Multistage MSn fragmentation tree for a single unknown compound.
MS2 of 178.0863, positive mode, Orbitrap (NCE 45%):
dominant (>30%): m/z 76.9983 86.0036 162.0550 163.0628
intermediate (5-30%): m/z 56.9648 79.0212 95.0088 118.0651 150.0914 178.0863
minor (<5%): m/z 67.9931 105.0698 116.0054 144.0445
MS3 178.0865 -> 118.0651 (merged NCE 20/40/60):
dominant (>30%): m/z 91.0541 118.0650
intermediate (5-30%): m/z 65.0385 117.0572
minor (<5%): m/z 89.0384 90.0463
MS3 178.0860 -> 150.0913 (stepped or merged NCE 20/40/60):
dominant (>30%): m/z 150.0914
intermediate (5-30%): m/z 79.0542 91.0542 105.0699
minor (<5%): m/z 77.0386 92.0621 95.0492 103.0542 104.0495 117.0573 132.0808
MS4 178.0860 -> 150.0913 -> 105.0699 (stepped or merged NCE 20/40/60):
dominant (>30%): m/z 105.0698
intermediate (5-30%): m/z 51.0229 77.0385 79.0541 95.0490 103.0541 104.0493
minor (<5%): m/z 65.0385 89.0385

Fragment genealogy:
C10H12NO2+ -(C2H4O2)-> C8H8N+
C10H12NO2+ -(CO)-> C9H12NO+ -(CH3NO)-> C8H9+
Q: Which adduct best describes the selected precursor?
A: [M+H]+
Q: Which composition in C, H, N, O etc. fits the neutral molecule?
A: C10H11NO2
Q: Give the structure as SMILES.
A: CN1CCc2ccc(C(=O)O)cc21
